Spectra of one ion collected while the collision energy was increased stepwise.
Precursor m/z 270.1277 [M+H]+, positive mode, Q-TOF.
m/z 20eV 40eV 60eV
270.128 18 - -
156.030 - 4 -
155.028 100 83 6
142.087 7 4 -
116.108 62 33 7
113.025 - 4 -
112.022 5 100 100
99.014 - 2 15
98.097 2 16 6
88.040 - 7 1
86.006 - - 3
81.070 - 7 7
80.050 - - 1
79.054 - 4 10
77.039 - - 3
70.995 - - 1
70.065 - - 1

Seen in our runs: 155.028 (C6H7N2OS+) tops the low-energy scan, 112.022 (C5H6NS+) tops the high-energy scan.
1. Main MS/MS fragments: 155.028 C6H7N2OS+, 116.108 C6H14NO+, 112.022 C5H6NS+, 99.014 C4H5NS+, 98.097 C6H12N+
2. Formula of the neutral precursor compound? C12H19N3O2S
3. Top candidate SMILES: O=C(NCCc1nccs1)N1CCCC(CO)C1
4. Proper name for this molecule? 3-(hydroxymethyl)-N-[2-(1,3-thiazol-2-yl)ethyl]piperidine-1-carboxamide
